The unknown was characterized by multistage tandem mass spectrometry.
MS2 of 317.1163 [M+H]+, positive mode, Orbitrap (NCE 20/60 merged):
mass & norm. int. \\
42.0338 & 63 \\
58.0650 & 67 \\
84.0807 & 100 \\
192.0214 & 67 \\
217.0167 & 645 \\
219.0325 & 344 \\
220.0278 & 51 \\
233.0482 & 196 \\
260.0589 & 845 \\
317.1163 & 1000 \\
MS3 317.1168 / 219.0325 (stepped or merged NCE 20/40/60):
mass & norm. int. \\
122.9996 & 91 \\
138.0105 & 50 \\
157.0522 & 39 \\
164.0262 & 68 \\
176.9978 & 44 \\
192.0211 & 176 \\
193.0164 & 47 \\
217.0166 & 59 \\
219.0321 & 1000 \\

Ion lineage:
C16H18ClN4O+, minus C5H10N2 gives C11H8ClN2O+
Molecular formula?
C16H17ClN4O
Annotation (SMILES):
Cc1nc(N2CCN(C)CC2)c2oc3ccc(Cl)cc3c2n1
Annotated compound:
H4 Receptor antagonist 1
